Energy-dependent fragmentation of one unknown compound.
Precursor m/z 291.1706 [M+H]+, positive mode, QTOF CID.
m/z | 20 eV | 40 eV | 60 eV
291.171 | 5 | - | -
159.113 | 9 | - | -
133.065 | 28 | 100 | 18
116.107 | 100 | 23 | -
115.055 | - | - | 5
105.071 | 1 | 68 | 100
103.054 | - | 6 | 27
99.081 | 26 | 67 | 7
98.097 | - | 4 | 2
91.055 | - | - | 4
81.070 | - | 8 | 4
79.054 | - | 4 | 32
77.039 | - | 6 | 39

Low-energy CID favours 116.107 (C6H14NO+), whereas high-energy CID favours 105.071 (C8H9+).
- Determine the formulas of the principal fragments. 133.065 C9H9O+, 116.107 C6H14NO+, 105.071 C8H9+, 103.054 C8H7+, 99.081 C6H11O+, 79.054 C6H7+, 77.039 C6H5+
- Which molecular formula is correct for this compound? C16H22N2O3
- Candidate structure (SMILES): C1(NC(=O)NC(C)C2CCCO2)CCOc2ccccc21
- Annotated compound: 1-(3,4-dihydro-2H-1-benzopyran-4-yl)-3-[1-(oxolan-2-yl)ethyl]urea
